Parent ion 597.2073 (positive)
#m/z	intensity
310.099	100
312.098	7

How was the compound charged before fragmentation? [2M+Na]+
Determine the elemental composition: C15H17N3OS
Formula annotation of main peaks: 310.099 C15H17N3NaOS+
Rings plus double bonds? 9
Which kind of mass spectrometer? Bruker timsTOF Pro 2
CE: 40 eV
Collision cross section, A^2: 239.3
